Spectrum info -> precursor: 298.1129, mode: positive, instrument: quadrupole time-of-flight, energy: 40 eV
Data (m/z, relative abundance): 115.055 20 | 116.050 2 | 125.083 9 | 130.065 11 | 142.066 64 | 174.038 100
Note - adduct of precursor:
[M+H]+
What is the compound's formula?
C15H15N5S
SMILES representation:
Nc1nnc(SCc2cnc3ccccc3c2)n1C1CC1
What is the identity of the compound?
4-cyclopropyl-5-{[(quinolin-3-yl)methyl]sulfanyl}-4H-1,2,4-triazol-3-amine
